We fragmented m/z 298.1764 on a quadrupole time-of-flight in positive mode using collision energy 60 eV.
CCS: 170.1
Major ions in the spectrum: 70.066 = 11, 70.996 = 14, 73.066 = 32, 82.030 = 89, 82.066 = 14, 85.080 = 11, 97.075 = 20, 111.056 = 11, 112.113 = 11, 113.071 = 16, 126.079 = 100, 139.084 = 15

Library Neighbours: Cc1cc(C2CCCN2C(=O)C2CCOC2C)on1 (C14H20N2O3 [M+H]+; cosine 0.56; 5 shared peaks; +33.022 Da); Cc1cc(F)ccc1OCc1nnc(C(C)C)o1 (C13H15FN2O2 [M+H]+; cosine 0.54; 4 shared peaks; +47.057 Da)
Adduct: [M+H]+
Neutral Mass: 297.1689
Formula: C14H23N3O4
Smiles: CC(C)c1nnc(COC2CN(C(=O)C(O)C(C)C)C2)o1
Name: (2R)-2-hydroxy-3-methyl-1-(3-{[5-(propan-2-yl)-1,3,4-oxadiazol-2-yl]methoxy}azetidin-1-yl)butan-1-one
